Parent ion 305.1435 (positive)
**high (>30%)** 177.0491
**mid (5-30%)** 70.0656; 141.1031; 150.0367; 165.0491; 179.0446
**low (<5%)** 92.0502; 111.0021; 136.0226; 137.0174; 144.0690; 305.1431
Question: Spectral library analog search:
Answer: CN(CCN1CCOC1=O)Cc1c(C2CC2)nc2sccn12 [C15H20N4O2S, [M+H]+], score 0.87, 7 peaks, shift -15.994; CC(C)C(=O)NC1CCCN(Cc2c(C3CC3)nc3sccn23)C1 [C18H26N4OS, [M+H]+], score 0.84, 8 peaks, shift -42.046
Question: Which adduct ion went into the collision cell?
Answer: [M+H]+
Question: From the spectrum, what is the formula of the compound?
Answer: C15H20N4OS
Question: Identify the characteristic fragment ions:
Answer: 70.0656 = pyrrolinium (proline/pyrrolidine immonium)
Question: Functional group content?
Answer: amide, tertiary amine, pyrrolidine, imidazole, thiazole
Question: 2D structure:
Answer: CNC(=O)C1CCCN1Cc1c(C2CC2)nc2sccn12
Question: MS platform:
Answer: Bruker timsTOF Pro 2
Question: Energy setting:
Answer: stepped 20/40/60 eV
Question: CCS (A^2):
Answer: 170.2
